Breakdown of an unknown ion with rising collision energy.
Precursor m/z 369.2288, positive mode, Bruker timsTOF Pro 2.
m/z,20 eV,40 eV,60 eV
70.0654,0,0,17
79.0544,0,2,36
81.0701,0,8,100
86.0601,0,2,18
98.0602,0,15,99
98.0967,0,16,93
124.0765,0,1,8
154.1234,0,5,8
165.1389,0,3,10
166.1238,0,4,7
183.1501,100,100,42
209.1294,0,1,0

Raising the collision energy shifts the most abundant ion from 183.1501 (C10H19N2O+) to 81.0701 (C6H9+).
Question: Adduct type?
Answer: [M+H]+
Question: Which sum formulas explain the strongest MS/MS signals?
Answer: 183.1501 C10H19N2O+, 98.0967 C6H12N+, 98.0602 C5H8NO+, 86.0601 C4H8NO+, 81.0701 C6H9+, 79.0544 C6H7+, 70.0654 C4H8N+
Question: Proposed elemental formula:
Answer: C21H28N4O2
Question: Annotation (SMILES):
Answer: O=C1CCCN1CC1CCCCN1C(=O)NCCc1ccc2[nH]ccc2c1
